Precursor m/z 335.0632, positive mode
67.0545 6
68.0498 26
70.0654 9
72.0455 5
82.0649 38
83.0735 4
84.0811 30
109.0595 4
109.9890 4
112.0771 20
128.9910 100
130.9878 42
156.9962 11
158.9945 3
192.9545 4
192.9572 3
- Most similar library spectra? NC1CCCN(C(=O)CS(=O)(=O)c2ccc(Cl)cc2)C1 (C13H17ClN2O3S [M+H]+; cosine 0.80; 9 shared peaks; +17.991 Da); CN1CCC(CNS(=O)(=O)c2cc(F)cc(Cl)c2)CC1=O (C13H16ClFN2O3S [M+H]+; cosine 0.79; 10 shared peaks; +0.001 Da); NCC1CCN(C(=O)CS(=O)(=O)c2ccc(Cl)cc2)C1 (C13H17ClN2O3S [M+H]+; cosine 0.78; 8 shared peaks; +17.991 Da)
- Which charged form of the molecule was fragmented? [M+H]+
- Formula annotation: C13H16ClFN2O3S
- Assign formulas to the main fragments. 84.0811 C5H10N+; 82.0649 C5H8N+; 68.0498 C4H6N+
- Mass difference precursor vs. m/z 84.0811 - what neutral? C8H7ClFNO3S
- Functional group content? amide, sulfonamide, benzene ring, pyrrolidine, aryl fluoride, aryl chloride
- Connectivity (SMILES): CC(=O)N1CCC(CNS(=O)(=O)c2cc(F)cc(Cl)c2)C1
- MS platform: Bruker timsTOF Pro 2
- Collision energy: 60 eV
- CCS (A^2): 172.2
